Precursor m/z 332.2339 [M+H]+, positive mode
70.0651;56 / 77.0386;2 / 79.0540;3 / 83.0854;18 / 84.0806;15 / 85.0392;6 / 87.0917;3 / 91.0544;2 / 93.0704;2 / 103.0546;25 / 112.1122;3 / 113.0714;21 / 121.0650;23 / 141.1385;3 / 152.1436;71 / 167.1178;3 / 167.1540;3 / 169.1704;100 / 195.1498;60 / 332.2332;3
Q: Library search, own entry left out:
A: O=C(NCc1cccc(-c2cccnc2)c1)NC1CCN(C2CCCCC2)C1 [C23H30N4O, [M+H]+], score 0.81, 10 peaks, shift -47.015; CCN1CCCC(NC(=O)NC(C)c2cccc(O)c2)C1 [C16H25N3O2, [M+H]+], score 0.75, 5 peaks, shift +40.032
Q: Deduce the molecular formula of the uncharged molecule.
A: C19H29N3O2
Q: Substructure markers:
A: 70.0651 = pyrrolinium (proline/pyrrolidine immonium)
Q: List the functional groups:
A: alcohol; tertiary amine; urea; benzene ring; pyrrolidine
Q: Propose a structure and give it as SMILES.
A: O=C(NC1CCN(CC2CCCC2)C1)NC(CO)c1ccccc1
Q: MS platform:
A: Bruker timsTOF Pro 2
Q: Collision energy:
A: 40 eV
Q: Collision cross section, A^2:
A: 185.8
